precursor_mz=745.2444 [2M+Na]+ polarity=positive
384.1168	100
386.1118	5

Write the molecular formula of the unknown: C15H21F2N3O3S. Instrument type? Bruker timsTOF Pro 2. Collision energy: 20 eV. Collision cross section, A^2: 251.6.
